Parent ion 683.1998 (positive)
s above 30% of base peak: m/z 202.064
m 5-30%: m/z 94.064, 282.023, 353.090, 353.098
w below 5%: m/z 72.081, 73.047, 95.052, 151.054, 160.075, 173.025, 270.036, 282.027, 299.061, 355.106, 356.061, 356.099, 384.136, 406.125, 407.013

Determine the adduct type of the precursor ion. [2M+Na]+
Anyone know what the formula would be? C14H19FN2O4S
Precursor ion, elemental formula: C28H38F2N4NaO8S2+
Major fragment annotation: 282.023 C12H9FNO4S+, 94.064 C4H9NNa+
Q: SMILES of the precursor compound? O=C(O)C(CNS(=O)(=O)N1CCCC1)Cc1cccc(F)c1
What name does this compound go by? 2-[(3-fluorophenyl)methyl]-3-[(pyrrolidine-1-sulfonyl)amino]propanoic acid
Which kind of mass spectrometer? Bruker timsTOF Pro 2
Collision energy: 60 eV
Collision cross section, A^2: 244.9
